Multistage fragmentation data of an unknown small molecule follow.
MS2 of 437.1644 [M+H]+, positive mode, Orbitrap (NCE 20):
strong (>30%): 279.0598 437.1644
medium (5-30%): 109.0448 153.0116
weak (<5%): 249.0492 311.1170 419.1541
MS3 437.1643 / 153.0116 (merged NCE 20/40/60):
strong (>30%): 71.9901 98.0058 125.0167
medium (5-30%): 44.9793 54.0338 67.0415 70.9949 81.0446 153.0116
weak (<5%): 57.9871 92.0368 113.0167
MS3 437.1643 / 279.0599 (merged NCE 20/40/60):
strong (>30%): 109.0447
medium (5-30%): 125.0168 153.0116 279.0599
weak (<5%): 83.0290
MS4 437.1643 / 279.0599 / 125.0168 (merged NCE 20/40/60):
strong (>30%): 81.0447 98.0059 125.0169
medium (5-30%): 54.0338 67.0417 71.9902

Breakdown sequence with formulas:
C20H26FN4O4S+, minus C14H21FN2O3 gives C6H5N2OS+
C20H26FN4O4S+, minus C7H14N2O2 gives C13H12FN2O2S+, minus C8H7FO2 gives C5H5N2S+
1. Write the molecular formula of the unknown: C20H25FN4O4S
2. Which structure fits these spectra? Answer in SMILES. CCOC(=O)N1CCN(C(=O)CSc2ncc(CO)n2Cc2ccc(F)cc2)CC1
